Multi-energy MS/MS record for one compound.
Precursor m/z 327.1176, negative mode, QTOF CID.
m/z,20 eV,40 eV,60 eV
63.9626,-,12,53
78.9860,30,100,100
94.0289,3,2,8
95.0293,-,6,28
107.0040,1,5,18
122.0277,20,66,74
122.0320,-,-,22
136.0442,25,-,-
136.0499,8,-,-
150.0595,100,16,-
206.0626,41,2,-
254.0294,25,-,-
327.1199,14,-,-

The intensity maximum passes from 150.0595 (C5H12NO2S-) at low energy to 78.9860 (CH3O2S-) at high energy.
ADDUCT	[M-H]-
FRAGMENTS	254.0294 C11H9FNO3S-, 150.0595 C5H12NO2S-, 136.0442 C4H10NO2S-, 122.0277 C3H8NO2S-, 78.9860 CH3O2S-, 63.9626 O2S-
FORMULA	C15H21FN2O3S
SMILES	c1ccc(C2CC2NC(=O)CS(=O)(=O)N(CC)CC)c(F)c1
